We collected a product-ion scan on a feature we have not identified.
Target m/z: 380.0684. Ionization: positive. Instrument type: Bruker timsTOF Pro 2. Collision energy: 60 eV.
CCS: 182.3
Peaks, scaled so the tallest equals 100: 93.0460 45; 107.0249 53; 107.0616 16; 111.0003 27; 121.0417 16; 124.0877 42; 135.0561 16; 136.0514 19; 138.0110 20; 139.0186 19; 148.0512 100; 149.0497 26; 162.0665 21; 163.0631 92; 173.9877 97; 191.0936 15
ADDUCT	[M+H]+
NEUTRAL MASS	379.0603
PRECURSOR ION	C16H16Cl2N5O2+
FRAGMENTS	191.0936 C9H11N4O+, 173.9877 C7H6Cl2N+, 162.0665 C8H8N3O+, 148.0512 C7H6N3O+, 138.0110 C7H5ClN+, 136.0514 C6H6N3O+, 111.0003 C6H4Cl+
FORMULA	C16H15Cl2N5O2
RDBE	11
GROUPS	amide, aniline nitrogen, benzene ring, pyrimidine, aryl chloride
SMILES	CCN(CC(=O)Nc1c(Cl)cccc1Cl)c1ncnc2onc(C)c12
NAME	N-(2,6-dichlorophenyl)-2-[ethyl({3-methyl-[1,2]oxazolo[5,4-d]pyrimidin-4-yl})amino]acetamide
